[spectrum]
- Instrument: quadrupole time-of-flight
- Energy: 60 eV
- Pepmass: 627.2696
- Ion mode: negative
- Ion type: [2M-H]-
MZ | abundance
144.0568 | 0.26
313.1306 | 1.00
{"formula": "C16H18N4O3", "rdbe": "10", "smiles": "CC1(C(=O)O)CCN(C(=O)c2ncn(-c3ccccc3)n2)CC1", "name": "4-methyl-1-(1-phenyl-1H-1,2,4-triazole-3-carbonyl)piperidine-4-carboxylic acid"}
